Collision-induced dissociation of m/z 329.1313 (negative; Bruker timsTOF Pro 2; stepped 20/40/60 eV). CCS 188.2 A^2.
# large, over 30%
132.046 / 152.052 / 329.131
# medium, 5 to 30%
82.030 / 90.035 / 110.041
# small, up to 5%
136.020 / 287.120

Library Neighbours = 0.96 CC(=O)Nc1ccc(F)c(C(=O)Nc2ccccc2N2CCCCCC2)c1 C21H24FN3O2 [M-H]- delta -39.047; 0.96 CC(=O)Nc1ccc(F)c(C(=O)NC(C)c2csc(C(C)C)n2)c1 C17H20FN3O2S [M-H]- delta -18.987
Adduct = [M-H]-
Neutral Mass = 330.1380
Candidate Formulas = C18H19FN2O3 (+1.8 ppm), C15H24Cl2N4 (+2.3 ppm), C11H24FN2O6P (+9.0 ppm); 60 CHNOPSFCl formulas within 10 ppm
Formula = C18H19FN2O3
Smiles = COC(C)c1cccc(NC(=O)c2cc(NC(C)=O)ccc2F)c1
